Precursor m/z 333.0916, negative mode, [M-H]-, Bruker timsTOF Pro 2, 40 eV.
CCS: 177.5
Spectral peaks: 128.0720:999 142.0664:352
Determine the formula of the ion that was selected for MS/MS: C16H17N2O4S-
What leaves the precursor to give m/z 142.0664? C6H9NO4S
Identify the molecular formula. C16H18N2O4S
Elucidated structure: O=S(=O)(Cc1cccc2cccnc12)N1CCCCC1C(=O)O
